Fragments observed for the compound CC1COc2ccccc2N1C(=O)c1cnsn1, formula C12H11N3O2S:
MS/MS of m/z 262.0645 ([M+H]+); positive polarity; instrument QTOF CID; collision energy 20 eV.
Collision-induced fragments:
112.981 43 C3HN2OS+
134.060 5 C8H8NO+
148.076 5 C9H10NO+
149.084 68 C9H11NO+
176.071 10 C10H10NO2+
220.016 2
244.053 3 C12H10N3OS+
262.065 100 C12H12N3O2S+
CCS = 151.6
